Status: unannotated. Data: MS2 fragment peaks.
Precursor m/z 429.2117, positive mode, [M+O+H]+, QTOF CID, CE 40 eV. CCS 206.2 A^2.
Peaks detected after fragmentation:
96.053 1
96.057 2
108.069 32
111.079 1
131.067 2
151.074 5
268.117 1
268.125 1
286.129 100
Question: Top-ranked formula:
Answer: C20H27F3N4O2
Question: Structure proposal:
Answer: CC(=O)N1CCN(Cc2cccc(NC(=O)C3CCCC(C(F)(F)F)C3)n2)CC1
Question: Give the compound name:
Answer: N-{6-[(4-acetylpiperazin-1-yl)methyl]pyridin-2-yl}-3-(trifluoromethyl)cyclohexane-1-carboxamide
